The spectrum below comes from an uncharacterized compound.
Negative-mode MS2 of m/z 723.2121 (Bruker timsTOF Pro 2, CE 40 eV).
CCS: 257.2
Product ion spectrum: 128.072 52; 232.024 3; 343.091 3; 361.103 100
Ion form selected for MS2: [2M-H]-. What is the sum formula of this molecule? C18H19FN2O3S. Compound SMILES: O=C(O)C1CCCCN1C(=O)Cc1csc(Cc2ccc(F)cc2)n1.
